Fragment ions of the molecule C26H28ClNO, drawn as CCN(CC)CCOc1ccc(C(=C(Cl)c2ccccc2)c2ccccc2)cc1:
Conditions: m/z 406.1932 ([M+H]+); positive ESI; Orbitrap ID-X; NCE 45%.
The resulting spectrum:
[100.1116, 1.00] "C6H14N+", [86.0960, 0.05] "C5H12N+", [72.0804, 0.38] "C4H10N+", [58.0648, 0.39] "C3H8N+", [44.0493, 0.15] "C2H6N+"
